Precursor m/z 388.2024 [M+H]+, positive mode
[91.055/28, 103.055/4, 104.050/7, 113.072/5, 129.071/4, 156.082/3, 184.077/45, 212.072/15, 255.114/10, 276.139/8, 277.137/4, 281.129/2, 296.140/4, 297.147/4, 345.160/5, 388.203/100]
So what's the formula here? C24H25N3O2. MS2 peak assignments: 345.160 C22H21N2O2+, 255.114 C15H15N2O2+, 212.072 C13H10NO2+, 184.077 C12H10NO+, 113.072 C5H9N2O+, 104.050 C7H6N+, 103.055 C8H7+, 91.055 C7H7+. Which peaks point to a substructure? 91.055 = benzyl/tropylium. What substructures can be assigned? amide; tertiary amine; benzene ring; piperazine. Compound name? 1-benzyl-4-(5-cyclopropyl-2-phenyl-1,3-oxazole-4-carbonyl)piperazine. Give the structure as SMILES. c1(C(=O)N2CCN(Cc3ccccc3)CC2)nc(-c2ccccc2)oc1C1CC1. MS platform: Bruker timsTOF Pro 2. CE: stepped 20/40/60 eV. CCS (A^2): 205.6.
